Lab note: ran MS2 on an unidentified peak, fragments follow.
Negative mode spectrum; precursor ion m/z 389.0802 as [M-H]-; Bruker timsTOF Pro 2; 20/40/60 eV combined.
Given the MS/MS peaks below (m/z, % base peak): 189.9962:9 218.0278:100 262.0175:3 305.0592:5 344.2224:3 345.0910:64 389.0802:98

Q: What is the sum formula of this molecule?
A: C18H18N2O6S
Q: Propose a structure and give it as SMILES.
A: O=C(O)CC1COCCN1C(=O)c1csc(-c2ccc3c(c2)OCCO3)n1
